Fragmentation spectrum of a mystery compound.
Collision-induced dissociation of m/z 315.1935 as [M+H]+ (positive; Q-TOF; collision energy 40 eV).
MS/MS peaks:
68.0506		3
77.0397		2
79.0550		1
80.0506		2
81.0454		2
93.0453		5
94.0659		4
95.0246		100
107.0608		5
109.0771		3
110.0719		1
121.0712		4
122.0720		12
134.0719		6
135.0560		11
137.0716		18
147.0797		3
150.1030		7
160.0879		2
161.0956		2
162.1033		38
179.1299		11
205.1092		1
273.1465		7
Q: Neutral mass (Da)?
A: 314.1855
Q: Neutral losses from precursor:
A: C3H6 (propene) to 273.1465
Q: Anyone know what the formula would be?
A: C16H22N6O
Q: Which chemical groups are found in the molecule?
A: amide; pyrazole
Q: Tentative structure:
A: CC(C)n1nccc1C(=O)NCc1nnc(C2CC2)n1C1CC1
